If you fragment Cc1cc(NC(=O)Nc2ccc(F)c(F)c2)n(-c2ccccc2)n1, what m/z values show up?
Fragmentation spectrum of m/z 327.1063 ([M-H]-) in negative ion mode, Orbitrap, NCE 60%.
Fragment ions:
abundant [30-100%]: 128.0312. less abundant [5-30%]: 88.0188	65.0140. low abundance [0-5%]: 108.0251	92.0501	172.0864.
